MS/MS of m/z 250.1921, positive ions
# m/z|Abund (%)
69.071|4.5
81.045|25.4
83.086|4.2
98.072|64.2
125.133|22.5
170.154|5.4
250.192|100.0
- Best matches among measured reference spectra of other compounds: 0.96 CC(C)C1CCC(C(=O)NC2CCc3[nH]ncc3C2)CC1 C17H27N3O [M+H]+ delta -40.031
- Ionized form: [M+H]+
- Which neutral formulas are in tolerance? C11H24FN3O2 (-1.7 ppm), C14H23N3O (+2.9 ppm), C12H28NO2P (-3.8 ppm), C13H28ClNO (-4.5 ppm), C7H20FN9 (+9.0 ppm)
- What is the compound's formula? C14H23N3O
- Propose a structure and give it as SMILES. CC1CC(C(=O)NCc2ncc[nH]2)CC(C)(C)C1
- Instrument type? Bruker timsTOF Pro 2
- Energy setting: 20 eV
- CCS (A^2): 169.2
